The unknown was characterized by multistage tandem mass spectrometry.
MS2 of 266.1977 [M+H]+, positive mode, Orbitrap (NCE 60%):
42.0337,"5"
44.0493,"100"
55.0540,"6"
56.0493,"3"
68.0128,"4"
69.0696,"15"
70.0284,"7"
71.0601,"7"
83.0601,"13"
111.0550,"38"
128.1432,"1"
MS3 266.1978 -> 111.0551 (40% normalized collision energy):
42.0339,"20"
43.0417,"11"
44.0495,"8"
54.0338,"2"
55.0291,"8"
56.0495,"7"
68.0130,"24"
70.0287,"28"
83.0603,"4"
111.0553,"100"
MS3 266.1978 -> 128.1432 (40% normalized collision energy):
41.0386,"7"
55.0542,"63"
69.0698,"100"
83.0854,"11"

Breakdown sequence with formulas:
C13H24N5O+ -(C5H6N4O)-> C8H18N+
{"formula": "C13H23N5O", "smiles": "C1CCC(CCNC(=O)c2cn(CCN)nn2)CC1"}
